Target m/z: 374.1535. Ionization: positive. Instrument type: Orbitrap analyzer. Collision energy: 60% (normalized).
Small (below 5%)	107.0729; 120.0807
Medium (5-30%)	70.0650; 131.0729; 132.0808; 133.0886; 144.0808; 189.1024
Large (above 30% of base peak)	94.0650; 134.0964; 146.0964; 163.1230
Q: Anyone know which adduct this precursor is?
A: [M+H]+
Q: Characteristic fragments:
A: 70.0650 = pyrrolinium (proline/pyrrolidine immonium)
Q: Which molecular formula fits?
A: C19H23N3O3S
Q: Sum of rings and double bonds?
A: 10
Q: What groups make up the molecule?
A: urea; benzene ring; pyridine; pyrrolidine
Q: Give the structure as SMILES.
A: Cc1cccc(C2CCCN2C(=O)NCc2ccc(S(C)(=O)=O)cc2)n1
